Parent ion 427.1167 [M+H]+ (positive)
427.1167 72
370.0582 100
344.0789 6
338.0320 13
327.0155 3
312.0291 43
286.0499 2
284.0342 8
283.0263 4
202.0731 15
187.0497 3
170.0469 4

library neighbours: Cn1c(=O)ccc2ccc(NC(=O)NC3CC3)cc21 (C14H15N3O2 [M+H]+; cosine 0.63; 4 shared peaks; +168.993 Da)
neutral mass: 426.1095
candidate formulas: C21H19ClN4O4 (-0.1 ppm), C18H22N2O8S (-0.6 ppm), C14H19ClN10O2S (-1.7 ppm); 137 CHNOPSFCl formulas within 5 ppm
formula: C21H19ClN4O4
class: Quinolines and derivatives / Quinoline carboxamides
smiles: COc1cc2nccc(Oc3ccc(NC(=O)NC4CC4)c(Cl)c3)c2cc1C(N)=O
name: Lenvatinib
instrument: Orbitrap ID-X
collision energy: NCE 20/45/60 merged
